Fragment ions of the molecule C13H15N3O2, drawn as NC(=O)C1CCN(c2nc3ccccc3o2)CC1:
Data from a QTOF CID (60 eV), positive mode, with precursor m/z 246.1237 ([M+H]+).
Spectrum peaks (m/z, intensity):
77.0391 (29, C6H5+), 90.0344 (17, C6H4N+), 91.0414 (9, C6H5N+), 93.0336 (16, C6H5O+), 119.0369 (24, C7H5NO+), 120.0445 (18, C7H6NO+), 133.0524 (16), 134.0483 (17, C7H6N2O+), 135.0548 (9, C7H7N2O+), 146.0610 (12, C9H8NO+), 147.0561 (100, C8H7N2O+), 173.0714 (20, C10H9N2O+)
